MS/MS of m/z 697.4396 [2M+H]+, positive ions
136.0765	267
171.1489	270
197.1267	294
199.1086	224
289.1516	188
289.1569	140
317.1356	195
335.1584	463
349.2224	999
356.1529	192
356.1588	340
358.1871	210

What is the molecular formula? C18H28N4O3
Product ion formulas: 349.2224 C18H29N4O3+, 171.1489 C9H19N2O+, 136.0765 C8H10NO+
Annotation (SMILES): C(NC(=O)NCCC(CC)N1CCCC1=O)c1ccc(C)nc1OC
MS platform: Bruker timsTOF Pro 2
Collision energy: stepped 20/40/60 eV
Collision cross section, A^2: 249.8
